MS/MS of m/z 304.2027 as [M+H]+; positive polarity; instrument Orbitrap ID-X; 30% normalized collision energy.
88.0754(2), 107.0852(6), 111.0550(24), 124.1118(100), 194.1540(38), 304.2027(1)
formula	C17H25N3O2
precursor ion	C17H26N3O2+
fragments	194.1540 C12H20NO+, 124.1118 C8H14N+, 111.0550 C5H7N2O+, 107.0852 C8H11+
smiles	Cc1cnc(OCC23CCCC2CN(C(=O)C(C)C)C3)nc1
name	1-(3a-{[(5-methylpyrimidin-2-yl)oxy]methyl}-octahydrocyclopenta[c]pyrrol-2-yl)-2-methylpropan-1-one
